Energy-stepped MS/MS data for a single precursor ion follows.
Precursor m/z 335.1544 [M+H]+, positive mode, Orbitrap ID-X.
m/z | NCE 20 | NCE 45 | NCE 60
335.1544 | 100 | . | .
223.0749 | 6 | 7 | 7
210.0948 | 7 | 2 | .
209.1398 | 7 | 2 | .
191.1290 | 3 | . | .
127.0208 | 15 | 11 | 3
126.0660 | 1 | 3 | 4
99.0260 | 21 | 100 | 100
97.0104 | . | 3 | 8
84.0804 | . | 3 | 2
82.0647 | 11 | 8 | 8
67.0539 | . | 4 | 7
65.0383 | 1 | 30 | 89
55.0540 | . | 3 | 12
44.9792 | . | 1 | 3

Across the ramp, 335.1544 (C16H23N4O2S+) is the base peak at the low end and 99.0260 (C5H7S+) at the high end.
{"formula": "C16H22N4O2S", "smiles": "O=C(N1CCC(n2nc(C3CC3)[nH]c2=O)CC1)C12CSC(C1)C2"}
